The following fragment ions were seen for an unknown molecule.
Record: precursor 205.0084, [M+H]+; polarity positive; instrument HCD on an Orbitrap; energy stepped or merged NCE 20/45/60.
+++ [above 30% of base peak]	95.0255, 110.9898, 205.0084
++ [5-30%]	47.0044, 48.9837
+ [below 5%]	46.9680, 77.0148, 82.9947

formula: C7H9O3PS
smiles: CP(C)(=O)c1ccc(C(=O)O)s1
name: 5-(Dimethylphosphoryl)thiophene-2-carboxylic acid
